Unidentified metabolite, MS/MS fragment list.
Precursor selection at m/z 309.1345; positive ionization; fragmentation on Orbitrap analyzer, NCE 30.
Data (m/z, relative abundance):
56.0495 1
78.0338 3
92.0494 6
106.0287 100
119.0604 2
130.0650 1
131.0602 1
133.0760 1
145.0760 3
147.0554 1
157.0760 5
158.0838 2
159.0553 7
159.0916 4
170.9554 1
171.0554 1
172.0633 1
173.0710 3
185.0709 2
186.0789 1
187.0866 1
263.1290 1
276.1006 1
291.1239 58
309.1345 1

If [M+H]+ is correct, the neutral compound is 309.1345 - 1.0073 = 308.1272 Da.
Entry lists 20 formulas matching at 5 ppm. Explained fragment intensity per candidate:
C17H16N4O2 -0.3 ppm, 100%
C8H18FN8O2P -0.7 ppm, 99%
C14H17FN4O3 -4.0 ppm, 70%
Looks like C17H16N4O2 is the answer: fragments fit, -0.3 ppm, RDBE 12.
What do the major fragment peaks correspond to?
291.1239 C17H15N4O+, loss of water (H2O)
173.0710 C10H9N2O+, loss of C7H8N2O
159.0916 C10H11N2+, loss of C7H6N2O2
157.0760 C10H9N2+, loss of C7H8N2O2
106.0287 C6H4NO+, loss of C11H13N3O
Fragment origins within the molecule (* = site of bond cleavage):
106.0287 *C(=O)c1cccnc1
Molecule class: Pyrazoles
Pretty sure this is nifenazone, C17H16N4O2, SMILES Cc1c(NC(=O)c2cccnc2)c(=O)n(-c2ccccc2)n1C.
